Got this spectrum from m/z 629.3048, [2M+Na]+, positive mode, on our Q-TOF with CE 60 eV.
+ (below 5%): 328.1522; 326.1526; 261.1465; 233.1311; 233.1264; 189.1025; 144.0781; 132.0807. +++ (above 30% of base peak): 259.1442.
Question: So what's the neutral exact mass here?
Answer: 303.1583
Question: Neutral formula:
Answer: C16H21N3O3
Question: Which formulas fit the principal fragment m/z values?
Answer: 259.1442 C15H19N2O2+, 189.1025 C11H13N2O+
Question: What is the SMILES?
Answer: NC(=O)C1c2ccccc2CCN1CC(=O)N1CCOCC1
